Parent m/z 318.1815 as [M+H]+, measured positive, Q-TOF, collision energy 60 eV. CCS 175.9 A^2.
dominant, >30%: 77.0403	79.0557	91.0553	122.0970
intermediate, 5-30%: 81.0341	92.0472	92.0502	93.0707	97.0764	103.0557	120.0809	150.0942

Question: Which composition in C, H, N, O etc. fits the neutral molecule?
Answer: C17H23N3O3
Question: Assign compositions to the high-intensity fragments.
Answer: 122.0970 C8H12N+, 91.0553 C7H7+, 77.0403 C6H5+
Question: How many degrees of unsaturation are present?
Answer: 8
Question: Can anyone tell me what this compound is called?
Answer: N-(1-acetylpiperidin-4-yl)-5-(furan-2-yl)-1,2,3,6-tetrahydropyridine-1-carboxamide
Question: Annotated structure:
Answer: CC(=O)N1CCC(NC(=O)N2CCC=C(c3ccco3)C2)CC1
